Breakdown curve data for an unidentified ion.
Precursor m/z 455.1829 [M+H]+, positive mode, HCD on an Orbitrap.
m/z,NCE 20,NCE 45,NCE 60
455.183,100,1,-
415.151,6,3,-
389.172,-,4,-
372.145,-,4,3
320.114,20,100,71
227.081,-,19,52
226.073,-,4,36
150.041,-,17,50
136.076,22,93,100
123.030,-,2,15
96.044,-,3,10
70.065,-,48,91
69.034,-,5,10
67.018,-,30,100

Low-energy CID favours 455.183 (C25H23N6O3+), whereas high-energy CID favours 67.018 (C4H3O+).
Annotate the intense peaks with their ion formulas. 320.114 C17H14N5O2+; 226.073 C11H8N5O+; 150.041 C5H4N5O+; 136.076 C8H10NO+; 70.065 C4H8N+; 69.034 C4H5O+; 67.018 C4H3O+. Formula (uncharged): C25H22N6O3. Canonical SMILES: CC#CC(=O)N1CCC(n2c(=O)n(-c3ccc(Oc4ccccc4)cc3)c3c(N)ncnc32)C1. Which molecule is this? Tirabrutinib.
